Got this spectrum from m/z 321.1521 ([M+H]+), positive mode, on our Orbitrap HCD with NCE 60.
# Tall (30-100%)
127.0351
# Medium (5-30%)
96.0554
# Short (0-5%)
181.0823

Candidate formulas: C16H18F2N4O (-0.1 ppm), C18H24O3S (+0.6 ppm), C11H24N6OS2 (-1.5 ppm), C11H16N10O2 (-3.0 ppm); 19 CHNOPSFCl formulas within 5 ppm
Deduce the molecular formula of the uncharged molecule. C16H18F2N4O
Detected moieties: amide; benzene ring; aryl fluoride
Structure, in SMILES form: CC(NC(=O)C1(c2ccc(F)cc2F)CCCC1)c1ncn[nH]1
